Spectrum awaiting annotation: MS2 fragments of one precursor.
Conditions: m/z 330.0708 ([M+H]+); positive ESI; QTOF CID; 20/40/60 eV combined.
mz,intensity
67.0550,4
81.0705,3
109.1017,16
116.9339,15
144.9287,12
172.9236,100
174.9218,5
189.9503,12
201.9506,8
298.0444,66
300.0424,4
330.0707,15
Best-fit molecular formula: C14H20BrNO3
Proposed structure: COCCC1(CNC(=O)c2coc(Br)c2)CCCC1
